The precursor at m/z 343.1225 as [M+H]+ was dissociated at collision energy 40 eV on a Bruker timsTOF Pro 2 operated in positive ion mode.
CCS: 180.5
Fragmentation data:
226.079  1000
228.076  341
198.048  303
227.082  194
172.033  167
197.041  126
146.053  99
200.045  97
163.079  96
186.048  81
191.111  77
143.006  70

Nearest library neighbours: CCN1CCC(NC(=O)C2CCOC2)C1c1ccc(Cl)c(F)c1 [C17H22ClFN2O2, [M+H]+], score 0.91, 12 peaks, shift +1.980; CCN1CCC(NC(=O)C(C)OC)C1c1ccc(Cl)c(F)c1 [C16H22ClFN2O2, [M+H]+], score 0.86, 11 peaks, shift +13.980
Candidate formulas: C16H20ClFN2O3 (+1.7 ppm), C9H17ClF2N8O2 (+6.2 ppm), C15H17F3N4S (+7.7 ppm), C19H16F2N2O2 (-8.1 ppm); 74 CHNOPSFCl formulas within 10 ppm
Suggest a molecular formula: C16H20ClFN2O3
Q: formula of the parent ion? C16H21ClFN2O3+
What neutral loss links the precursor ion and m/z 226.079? C4H7NO3
Does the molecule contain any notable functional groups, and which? carboxylic acid, amide, tertiary amine, benzene ring, pyrrolidine, aryl fluoride, aryl chloride
Inferred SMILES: O=C(NC1CCN(CC)C1c1ccc(Cl)c(F)c1)C(C)C(=O)O
Name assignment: 2-{[2-(4-chloro-3-fluorophenyl)-1-ethylpyrrolidin-3-yl]carbamoyl}-2-methylacetic acid
